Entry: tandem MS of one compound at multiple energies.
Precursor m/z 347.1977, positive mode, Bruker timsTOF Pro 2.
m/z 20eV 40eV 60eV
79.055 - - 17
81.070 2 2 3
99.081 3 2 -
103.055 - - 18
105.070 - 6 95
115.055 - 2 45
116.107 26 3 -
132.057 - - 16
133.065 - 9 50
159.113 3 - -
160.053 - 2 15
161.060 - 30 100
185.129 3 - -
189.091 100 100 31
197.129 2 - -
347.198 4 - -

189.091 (C12H13O2+) is most intense at low collision energy but is overtaken by 161.060 (C10H9O2+) at high collision energy.
1. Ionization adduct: [M+H]+
2. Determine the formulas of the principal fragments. 189.091 C12H13O2+; 161.060 C10H9O2+; 160.053 C10H8O2+; 133.065 C9H9O+; 132.057 C9H8O+; 116.107 C6H14NO+; 115.055 C9H7+; 105.070 C8H9+
3. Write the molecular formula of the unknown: C19H26N2O4
4. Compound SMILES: c1(C(C)NC(=O)NC2CCOC(C)C2)cc2cccc(OCC)c2o1
